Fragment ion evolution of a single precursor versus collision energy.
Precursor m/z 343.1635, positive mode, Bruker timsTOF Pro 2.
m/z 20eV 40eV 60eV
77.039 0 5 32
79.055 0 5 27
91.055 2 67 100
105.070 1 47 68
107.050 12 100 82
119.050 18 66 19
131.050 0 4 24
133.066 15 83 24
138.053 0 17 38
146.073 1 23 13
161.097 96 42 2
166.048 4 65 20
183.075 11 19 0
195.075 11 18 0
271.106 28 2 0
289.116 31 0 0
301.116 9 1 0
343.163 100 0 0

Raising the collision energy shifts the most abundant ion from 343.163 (C17H22F3N2O2+) to 91.055 (C7H7+).
Adduct: [M+H]+
Formula: C17H21F3N2O2
Smiles: O=C(NCc1ccccc1OC1CCC1)C1CNCC1C(F)(F)F
